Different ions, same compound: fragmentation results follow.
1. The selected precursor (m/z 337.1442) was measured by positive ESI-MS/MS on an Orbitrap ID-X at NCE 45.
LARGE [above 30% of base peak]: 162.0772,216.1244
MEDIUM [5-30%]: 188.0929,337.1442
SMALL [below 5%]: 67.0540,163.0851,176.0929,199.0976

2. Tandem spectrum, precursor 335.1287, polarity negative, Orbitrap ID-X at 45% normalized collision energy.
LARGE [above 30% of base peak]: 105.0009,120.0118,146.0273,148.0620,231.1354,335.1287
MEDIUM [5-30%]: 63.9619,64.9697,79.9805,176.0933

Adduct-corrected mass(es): 336.1369 from 337.1442 as [M+H]+; 336.1360 from 335.1287 as [M-H]-.
1. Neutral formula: C14H20N6O2S
2. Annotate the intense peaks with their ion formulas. from the [M-H]- precursor, 231.1354 C11H15N6-, 148.0620 C6H6N5-, 146.0273 C5H8NO2S-, 120.0118 C3H6NO2S-, 105.0009 C3H5O2S-
3. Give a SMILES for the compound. Cn1ncc2c(N3CCC(NS(=O)(=O)C4CC4)CC3)ncnc21
